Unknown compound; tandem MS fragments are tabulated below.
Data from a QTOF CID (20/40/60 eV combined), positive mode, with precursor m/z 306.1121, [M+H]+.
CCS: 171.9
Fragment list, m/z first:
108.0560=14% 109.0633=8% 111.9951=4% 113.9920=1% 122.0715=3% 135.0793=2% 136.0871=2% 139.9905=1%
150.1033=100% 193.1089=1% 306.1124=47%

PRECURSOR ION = C14H17ClN5O+
FORMULA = C14H16ClN5O
RDBE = 9
GROUPS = amide, pyridine, aryl chloride
SMILES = C1CCCc2nnc(CCNC(=O)c3ccc(Cl)cn3)n21
